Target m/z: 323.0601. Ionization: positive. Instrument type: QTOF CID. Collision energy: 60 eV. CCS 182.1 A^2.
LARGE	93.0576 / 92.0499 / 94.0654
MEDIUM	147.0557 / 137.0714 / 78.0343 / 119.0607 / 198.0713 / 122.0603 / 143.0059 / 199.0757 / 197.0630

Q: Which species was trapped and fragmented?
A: [M+H]+
Q: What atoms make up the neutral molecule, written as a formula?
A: C15H12ClFN2O3
Q: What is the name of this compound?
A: 2-(4-chloro-3-fluorophenyl)-2-[(6-methylpyridin-3-yl)formamido]acetic acid
Q: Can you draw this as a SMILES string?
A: Cc1ccc(C(=O)NC(C(=O)O)c2ccc(Cl)c(F)c2)cn1
